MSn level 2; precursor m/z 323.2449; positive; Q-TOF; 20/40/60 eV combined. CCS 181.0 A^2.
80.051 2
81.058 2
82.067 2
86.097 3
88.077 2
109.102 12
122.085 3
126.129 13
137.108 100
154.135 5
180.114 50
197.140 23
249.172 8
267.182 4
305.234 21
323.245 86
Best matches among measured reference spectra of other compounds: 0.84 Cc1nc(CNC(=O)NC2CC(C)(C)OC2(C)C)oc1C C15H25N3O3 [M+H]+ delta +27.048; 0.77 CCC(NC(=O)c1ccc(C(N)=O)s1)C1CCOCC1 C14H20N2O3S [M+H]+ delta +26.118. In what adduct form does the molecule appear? [M+H]+. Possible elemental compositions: C10H30N10S (+0.2 ppm), C17H30N4O2 (+2.3 ppm), C16H35ClN2O2 (-3.4 ppm), C10H27FN10O (+7.1 ppm); 11 CHNOPSFCl formulas within 10 ppm. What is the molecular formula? C17H30N4O2. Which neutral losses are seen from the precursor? H2O (water) to 305.234. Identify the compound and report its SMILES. Cc1nn(C)c(C)c1CCNC(=O)NC1CC(C)(C)OC1(C)C. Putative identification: 1-(2,2,5,5-tetramethyloxolan-3-yl)-3-[2-(1,3,5-trimethyl-1H-pyrazol-4-yl)ethyl]urea.
